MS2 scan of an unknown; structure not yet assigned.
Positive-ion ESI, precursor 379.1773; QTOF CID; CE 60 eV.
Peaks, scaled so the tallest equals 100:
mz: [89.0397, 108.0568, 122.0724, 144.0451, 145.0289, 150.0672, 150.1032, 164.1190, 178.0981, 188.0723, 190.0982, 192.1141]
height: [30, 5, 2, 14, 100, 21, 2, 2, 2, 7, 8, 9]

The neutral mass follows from [M+H]+ as 379.1773 - 1.0073 = 378.1700 Da.
Mass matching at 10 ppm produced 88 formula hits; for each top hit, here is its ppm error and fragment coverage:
C14H22N10OS +0.4 ppm, 100%
C18H23FN4O4 -0.8 ppm, 100%
C19H27N2O4P -2.2 ppm, 100%
C21H22N4O3 +2.2 ppm, 100%
Rather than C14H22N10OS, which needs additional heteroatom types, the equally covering C21H22N4O3 is selected (+2.2 ppm, RDBE 13).
Main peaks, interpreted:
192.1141 C10H14N3O+, loss of C11H9NO2
190.0982 C10H12N3O+, loss of C11H11NO2
188.0723 C11H10NO2+, loss of C10H13N3O
150.0672 C7H8N3O+, loss of C14H15NO2
145.0289 C9H5O2+, loss of C12H18N4O
144.0451 C9H6NO+, loss of C12H17N3O2
108.0568 C5H6N3+, loss of C16H17NO3
89.0397 C7H5+, loss of C14H18N4O3
These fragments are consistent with 4-(1-benzofuran-2-carbonyl)-2-[2-(pyrrolidin-1-yl)pyrimidin-4-yl]morpholine, C21H22N4O3 (O=C(c1cc2ccccc2o1)N1CCOC(c2ccnc(N3CCCC3)n2)C1).
